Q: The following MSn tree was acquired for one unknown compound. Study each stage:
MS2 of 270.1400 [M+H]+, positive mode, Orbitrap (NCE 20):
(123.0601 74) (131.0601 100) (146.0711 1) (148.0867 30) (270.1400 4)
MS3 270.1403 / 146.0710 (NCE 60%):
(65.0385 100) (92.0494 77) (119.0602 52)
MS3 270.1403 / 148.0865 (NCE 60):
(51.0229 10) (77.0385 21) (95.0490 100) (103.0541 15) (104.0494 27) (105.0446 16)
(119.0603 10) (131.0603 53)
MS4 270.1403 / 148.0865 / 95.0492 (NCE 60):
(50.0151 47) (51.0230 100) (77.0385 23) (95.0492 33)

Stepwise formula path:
C16H17FN3+, minus C8H9F gives C8H8N3+
C16H17FN3+, minus C8H7F gives C8H10N3+
Which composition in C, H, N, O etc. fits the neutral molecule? C16H16FN3
2D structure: Fc1ccccc1C(C)NCc1ccc2cn[nH]c2c1
